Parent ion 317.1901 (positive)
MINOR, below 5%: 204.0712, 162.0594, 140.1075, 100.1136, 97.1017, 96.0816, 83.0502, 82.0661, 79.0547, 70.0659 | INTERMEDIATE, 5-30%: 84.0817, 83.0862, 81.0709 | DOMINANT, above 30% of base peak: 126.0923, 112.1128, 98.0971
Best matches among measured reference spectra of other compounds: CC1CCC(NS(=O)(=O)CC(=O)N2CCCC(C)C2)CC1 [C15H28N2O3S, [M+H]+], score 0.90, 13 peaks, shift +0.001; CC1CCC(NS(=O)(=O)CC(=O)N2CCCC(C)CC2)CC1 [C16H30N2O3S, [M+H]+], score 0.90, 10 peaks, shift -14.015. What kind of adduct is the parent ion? [M+H]+. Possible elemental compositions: C13H22F2N6O (+1.6 ppm), C15H28N2O3S (+2.4 ppm), C17H29ClO3 (+7.3 ppm), C8H25FN8O2S (+7.3 ppm); 21 CHNOPSFCl formulas within 10 ppm. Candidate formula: C15H28N2O3S. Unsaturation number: 3. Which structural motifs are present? amide, sulfonamide. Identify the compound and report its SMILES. CC1CCC(NS(=O)(=O)CC(=O)N2CCCCCC2)CC1. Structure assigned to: 2-(azepan-1-yl)-N-(4-methylcyclohexyl)-2-oxoethane-1-sulfonamide. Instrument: Bruker timsTOF Pro 2. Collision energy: 60 eV. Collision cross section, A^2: 176.4.
